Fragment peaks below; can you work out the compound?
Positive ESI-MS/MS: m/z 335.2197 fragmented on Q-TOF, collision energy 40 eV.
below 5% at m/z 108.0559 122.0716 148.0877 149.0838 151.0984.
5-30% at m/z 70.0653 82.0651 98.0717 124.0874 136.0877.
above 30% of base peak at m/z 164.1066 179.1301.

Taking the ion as [M+H]+, the neutral mass is 335.2197 - 1.0073 = 334.2124 Da.
Searched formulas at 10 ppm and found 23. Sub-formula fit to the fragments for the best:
C16H26N6O2 +2.1 ppm, 100%
C11H27ClN10 +4.7 ppm, 88%
C11H24F2N10 -8.7 ppm, 97%
C14H25F3N6 +9.4 ppm, 97%
C21H26N4 -9.9 ppm, 100%
The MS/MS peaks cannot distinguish C16H26N6O2 from C21H26N4. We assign C16H26N6O2 (+2.1 ppm error, RDBE 7).
Working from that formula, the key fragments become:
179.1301 C9H15N4+, loss of C7H12N2O2
164.1066 C10H14NO+, loss of C6H13N5O
151.0984 C7H11N4+, loss of C9H16N2O2
149.0838 C7H9N4+, loss of C9H18N2O2
136.0877 C7H10N3+, loss of C9H17N3O2
124.0874 C6H10N3+, loss of C10H17N3O2
98.0717 C4H8N3+, loss of C12H19N3O2
82.0651 C5H8N+, loss of C11H19N5O2
70.0653 C4H8N+, loss of C12H19N5O2
We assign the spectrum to 1-{2-[4-(5-methyl-1H-pyrazol-3-yl)piperazin-1-yl]acetyl}piperidine-3-carboxamide, formula C16H26N6O2, SMILES Cc1cc(N2CCN(CC(=O)N3CCCC(C(N)=O)C3)CC2)n[nH]1.
